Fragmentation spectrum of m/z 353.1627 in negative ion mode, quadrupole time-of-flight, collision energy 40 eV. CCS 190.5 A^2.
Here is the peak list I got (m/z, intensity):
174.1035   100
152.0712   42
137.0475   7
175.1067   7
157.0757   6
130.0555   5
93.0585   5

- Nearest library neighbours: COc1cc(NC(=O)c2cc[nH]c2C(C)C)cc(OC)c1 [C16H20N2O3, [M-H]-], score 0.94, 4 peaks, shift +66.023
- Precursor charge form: [M-H]-
- What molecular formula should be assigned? C19H22N4O3
- 2D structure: COC(=O)c1c(C)[nH]c(C(=O)NCCCc2nc3ccccc3[nH]2)c1C
- Name: methyl 5-{[3-(1H-1,3-benzodiazol-2-yl)propyl]carbamoyl}-2,4-dimethyl-1H-pyrrole-3-carboxylate
